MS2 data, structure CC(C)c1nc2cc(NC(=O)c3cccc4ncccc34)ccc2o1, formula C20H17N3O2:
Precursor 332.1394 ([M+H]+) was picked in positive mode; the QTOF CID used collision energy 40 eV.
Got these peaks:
moz = [332.1400, 317.1151, 316.1086, 290.0931, 203.0819, 178.0868, 176.0943, 175.0867, 161.0717, 156.0446, 129.0576, 128.0497]
intensity = [86, 29, 53, 5, 3, 3, 8, 3, 3, 44, 100, 27]
Collision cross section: 191.7
